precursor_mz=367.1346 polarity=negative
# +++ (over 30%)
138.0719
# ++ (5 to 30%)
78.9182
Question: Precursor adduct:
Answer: [M+Cl]-
Question: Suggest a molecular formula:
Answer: C17H21FN4O2
Question: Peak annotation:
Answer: 138.0719 C8H9FN-
Question: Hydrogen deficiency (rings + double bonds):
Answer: 9
Question: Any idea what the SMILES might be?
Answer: CCc1ccc(NC(=O)Nc2cnn(CC3CCCO3)c2)cc1F
Question: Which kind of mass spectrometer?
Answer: Orbitrap ID-X
Question: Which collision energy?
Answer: NCE 60%
